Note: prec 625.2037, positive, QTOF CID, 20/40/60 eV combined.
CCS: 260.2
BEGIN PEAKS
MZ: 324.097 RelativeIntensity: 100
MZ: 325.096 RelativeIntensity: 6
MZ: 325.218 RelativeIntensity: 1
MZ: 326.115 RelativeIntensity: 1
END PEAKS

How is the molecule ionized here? [2M+Na]+. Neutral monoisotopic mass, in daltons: 301.1063. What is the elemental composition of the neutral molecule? C15H15N3O4.
